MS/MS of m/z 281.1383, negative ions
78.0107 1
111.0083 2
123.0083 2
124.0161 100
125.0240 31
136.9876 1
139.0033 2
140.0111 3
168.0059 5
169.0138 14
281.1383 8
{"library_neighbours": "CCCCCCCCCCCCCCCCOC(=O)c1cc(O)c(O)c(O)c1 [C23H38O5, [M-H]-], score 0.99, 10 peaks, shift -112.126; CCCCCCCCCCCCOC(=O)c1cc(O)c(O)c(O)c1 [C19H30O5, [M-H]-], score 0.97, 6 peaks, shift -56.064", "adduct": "[M-H]-", "neutral_mass": "282.1467", "candidate_formulas": "C10H23ClN4O3 (-1.0 ppm), C8H19FN6O4 (+1.4 ppm), C13H24F2O2S (-3.3 ppm), C15H22O5 (-4.1 ppm); 10 CHNOPSFCl formulas within 5 ppm", "formula": "C15H22O5", "class": "Benzoic acids and derivatives", "smiles": "CCCCCCCCOC(=O)c1cc(O)c(O)c(O)c1", "name": "Octyl gallate", "instrument": "Orbitrap ID-X", "collision_energy": "NCE 45%"}
